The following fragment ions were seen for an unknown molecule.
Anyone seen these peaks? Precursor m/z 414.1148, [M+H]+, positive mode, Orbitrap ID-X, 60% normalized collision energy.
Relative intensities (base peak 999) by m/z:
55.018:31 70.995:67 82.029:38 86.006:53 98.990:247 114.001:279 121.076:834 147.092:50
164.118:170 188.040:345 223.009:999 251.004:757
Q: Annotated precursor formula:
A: C20H21ClN5OS+
Q: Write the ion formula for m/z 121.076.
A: C7H9N2+
Q: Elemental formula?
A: C20H20ClN5OS
Q: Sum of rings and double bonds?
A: 13
Q: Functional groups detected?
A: amide; aniline nitrogen; benzene ring; pyridine; piperazine; thiazole; aryl chloride
Q: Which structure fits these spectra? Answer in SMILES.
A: O=C(Cc1csc(Nc2cccc(Cl)c2)n1)N1CCN(c2ccccn2)CC1
